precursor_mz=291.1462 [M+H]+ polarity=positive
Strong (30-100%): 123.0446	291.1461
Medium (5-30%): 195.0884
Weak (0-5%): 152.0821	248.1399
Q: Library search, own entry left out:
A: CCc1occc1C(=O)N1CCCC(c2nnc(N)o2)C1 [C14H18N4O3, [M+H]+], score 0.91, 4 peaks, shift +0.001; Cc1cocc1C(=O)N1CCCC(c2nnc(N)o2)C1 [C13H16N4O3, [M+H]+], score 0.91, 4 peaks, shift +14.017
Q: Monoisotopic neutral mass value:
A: 290.1379
Q: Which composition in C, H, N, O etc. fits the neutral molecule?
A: C14H18N4O3
Q: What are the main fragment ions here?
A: 195.0884 C8H11N4O2+, 123.0446 C7H7O2+
Q: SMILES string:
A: Cc1cc(C(=O)N2CCCC(c3nnc(N)o3)C2)c(C)o1
Q: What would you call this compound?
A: 5-[1-(2,5-dimethylfuran-3-carbonyl)piperidin-3-yl]-1,3,4-oxadiazol-2-amine
Q: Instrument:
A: Bruker timsTOF Pro 2
Q: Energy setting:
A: 20 eV
Q: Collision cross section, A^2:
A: 166.0
